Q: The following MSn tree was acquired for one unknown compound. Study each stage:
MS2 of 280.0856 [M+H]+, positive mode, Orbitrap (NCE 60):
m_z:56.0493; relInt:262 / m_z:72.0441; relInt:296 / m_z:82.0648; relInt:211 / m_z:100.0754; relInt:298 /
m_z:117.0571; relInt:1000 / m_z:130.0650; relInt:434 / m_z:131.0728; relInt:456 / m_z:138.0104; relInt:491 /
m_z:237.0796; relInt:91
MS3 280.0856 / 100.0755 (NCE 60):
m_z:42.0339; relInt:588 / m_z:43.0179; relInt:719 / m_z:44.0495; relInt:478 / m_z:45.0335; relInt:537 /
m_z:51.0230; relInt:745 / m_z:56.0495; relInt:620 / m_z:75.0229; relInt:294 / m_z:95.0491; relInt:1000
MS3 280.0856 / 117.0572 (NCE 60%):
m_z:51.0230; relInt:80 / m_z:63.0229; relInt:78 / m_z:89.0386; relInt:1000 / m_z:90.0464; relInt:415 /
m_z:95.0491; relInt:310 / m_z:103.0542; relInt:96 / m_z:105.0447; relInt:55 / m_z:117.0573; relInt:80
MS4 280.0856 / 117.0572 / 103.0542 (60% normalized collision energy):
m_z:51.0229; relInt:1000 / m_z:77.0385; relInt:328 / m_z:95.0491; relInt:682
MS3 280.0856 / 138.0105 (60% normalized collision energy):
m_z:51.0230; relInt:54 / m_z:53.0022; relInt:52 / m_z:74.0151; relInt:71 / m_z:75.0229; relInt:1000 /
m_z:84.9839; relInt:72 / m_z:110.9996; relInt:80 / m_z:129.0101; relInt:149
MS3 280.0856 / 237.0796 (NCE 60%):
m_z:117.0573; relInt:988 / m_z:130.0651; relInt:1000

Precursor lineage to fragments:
C13H15ClN3O2+, minus C5H8ClN2O2 gives C8H7N+, minus N gives C8H7+
C13H15ClN3O2+, minus C6H10N2O2 gives C7H5ClN+
C13H15ClN3O2+, minus CHNO gives C12H14ClN2O+
1. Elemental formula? C13H14ClN3O2
2. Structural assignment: O=C1N=C(N2CCOCC2)CN1c1ccc(Cl)cc1
3. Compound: Imepitoin
